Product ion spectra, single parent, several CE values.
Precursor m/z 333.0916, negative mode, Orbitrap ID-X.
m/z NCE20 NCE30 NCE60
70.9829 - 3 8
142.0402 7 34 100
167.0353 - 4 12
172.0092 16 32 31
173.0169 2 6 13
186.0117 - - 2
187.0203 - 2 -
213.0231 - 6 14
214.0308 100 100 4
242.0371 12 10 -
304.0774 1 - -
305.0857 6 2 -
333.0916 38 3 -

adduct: [M-H]-
fragments: 242.0371 C10H6N6S-; 213.0231 C10H5N4S-; 173.0169 C9H5N2S-; 172.0092 C9H4N2S-
formula: C17H14N6S
smiles: c1ccc(CNc2nc(-c3cccc(-n4cnnn4)c3)cs2)cc1
